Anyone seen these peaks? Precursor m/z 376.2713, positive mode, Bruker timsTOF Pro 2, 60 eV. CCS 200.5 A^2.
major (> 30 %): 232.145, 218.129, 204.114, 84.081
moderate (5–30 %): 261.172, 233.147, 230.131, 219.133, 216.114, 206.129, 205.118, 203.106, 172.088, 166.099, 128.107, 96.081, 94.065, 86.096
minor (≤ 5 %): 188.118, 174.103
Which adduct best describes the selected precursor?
[M+H]+
What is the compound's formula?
C20H33N5O2
Label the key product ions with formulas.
261.172 C14H21N4O+; 232.145 C13H18N3O+; 230.131 C13H16N3O+; 218.129 C12H16N3O+; 204.114 C11H14N3O+; 166.099 C8H12N3O+; 86.096 C5H12N+; 84.081 C5H10N+
Which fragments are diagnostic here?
84.081 = tetrahydropyridinium (piperidine type)
Deduced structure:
CN(CC(O)CN1CCC(c2nccc(N3CCOCC3)n2)CC1)C1CC1
